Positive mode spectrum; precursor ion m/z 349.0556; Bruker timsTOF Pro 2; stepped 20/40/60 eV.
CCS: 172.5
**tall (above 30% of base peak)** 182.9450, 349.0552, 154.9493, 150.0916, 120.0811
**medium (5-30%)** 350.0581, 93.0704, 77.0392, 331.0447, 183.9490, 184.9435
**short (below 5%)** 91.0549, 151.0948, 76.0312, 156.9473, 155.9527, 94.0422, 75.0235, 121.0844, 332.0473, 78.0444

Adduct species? [M+H]+. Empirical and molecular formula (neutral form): C16H17BrN2O2. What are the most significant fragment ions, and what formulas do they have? 331.0447 C16H16BrN2O+; 182.9450 C7H4BrO+; 154.9493 C6H4Br+; 150.0916 C9H12NO+; 120.0811 C8H10N+; 91.0549 C7H7+; 77.0392 C6H5+; 76.0312 C6H4+. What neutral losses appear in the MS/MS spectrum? H2O (water) to 331.0447. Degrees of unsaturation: 9. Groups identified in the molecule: amide, methoxy, benzene ring, pyridine, aryl bromide. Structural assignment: COc1c(C)cnc(CNC(=O)c2ccccc2Br)c1C. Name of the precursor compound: 2-bromo-N-[(4-methoxy-3,5-dimethylpyridin-2-yl)methyl]benzamide.
